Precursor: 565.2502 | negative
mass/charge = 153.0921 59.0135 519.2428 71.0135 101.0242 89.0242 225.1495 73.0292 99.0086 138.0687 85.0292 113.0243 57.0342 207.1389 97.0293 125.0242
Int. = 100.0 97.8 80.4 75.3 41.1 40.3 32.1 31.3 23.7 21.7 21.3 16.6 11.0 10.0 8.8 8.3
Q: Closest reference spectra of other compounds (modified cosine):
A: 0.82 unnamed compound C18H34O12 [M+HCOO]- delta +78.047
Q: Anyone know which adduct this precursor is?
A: [M+HCOO]-
Q: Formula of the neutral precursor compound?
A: C24H40O12
Q: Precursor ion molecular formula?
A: C25H41O14-
Q: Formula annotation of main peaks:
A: 519.2428 C24H39O12-; 225.1495 C13H21O3-; 153.0921 C9H13O2-; 101.0242 C4H5O3-; 89.0242 C3H5O3-; 73.0292 C3H5O2-; 71.0135 C3H3O2-; 59.0135 C2H3O2-
Q: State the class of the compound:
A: Fatty Acyls / Fatty acyl glycosides
Q: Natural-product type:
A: Terpenoids; Apocarotenoids
Q: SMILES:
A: CC(C=CC1(O)C(C)CC(=O)CC1(C)C)OC1OC(COC2OCC(O)C(O)C2O)C(O)C(O)C1O
Q: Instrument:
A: Orbitrap ID-X
Q: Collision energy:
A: merged NCE 15/20/60
